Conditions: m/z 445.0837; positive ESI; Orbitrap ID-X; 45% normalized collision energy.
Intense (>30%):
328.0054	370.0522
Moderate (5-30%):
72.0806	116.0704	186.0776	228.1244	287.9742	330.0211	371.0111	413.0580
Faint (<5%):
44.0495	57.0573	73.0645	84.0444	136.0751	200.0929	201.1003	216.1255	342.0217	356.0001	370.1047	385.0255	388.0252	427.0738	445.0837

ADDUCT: [M+H]+
NEUTRAL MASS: 444.0771
FORMULA: C15H21IN6O2
SMILES: COC(=O)NC(C)CNc1nccc(-c2cn(C(C)C)nc2I)n1
